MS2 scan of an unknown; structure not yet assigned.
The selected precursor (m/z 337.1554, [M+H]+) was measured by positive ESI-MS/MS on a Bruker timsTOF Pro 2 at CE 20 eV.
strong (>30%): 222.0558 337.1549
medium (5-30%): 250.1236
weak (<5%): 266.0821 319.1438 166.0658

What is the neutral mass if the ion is [M+H]+? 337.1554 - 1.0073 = 336.1481 Da.
Candidates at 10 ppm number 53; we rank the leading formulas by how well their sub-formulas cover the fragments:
C13H20N8OS +0.1 ppm, 100%
C20H20N2O3 +2.2 ppm, 100%
C10H18F2N8O3 +3.4 ppm, 100%
C13H17FN8O2 +6.8 ppm, 100%
Tied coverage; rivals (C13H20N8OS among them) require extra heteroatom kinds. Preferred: C20H20N2O3, +2.2 ppm, RDBE 12.
Peak-by-peak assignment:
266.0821 C16H12NO3+, loss of C4H9N
222.0558 C14H8NO2+, loss of C6H13NO
Final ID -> O1CCN(C(=O)c2ccc3noc(-c4ccccc4)c3c2)CC1(C)C | C20H20N2O3
